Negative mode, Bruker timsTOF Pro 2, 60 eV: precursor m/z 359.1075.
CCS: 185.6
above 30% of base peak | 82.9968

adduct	[M-H]-
neutral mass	360.1144
formula	C18H20N2O4S
fragments	82.9968 C4H3S-
smiles	COCC1CN(C(=O)c2cccc(NC(=O)c3cccs3)c2)CCO1
